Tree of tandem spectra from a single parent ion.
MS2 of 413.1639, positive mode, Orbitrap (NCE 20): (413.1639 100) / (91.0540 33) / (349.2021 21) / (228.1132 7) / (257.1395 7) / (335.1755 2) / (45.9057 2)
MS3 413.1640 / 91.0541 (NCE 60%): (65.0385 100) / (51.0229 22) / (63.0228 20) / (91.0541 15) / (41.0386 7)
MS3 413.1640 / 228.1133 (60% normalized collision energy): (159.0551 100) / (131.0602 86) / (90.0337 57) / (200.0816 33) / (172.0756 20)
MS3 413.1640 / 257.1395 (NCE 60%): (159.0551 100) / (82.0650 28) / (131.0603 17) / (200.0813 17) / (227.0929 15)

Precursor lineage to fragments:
C21H25N4O3S+, minus C14H18N4O3S gives C7H7+
C21H25N4O3S+, minus C8H11NO2S gives C13H14N3O+
C21H25N4O3S+, minus C7H8O2S gives C14H17N4O+
1. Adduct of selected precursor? [M+H]+
2. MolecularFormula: C21H24N4O3S
3. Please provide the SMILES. CN(C1CCN(c2nc3ccccc3c(=O)n2C)C1)S(=O)(=O)Cc1ccccc1
4. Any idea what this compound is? N-methyl-N-[1-(3-methyl-4-oxo-3,4-dihydroquinazolin-2-yl)pyrrolidin-3-yl]-1-phenylmethanesulfonamide
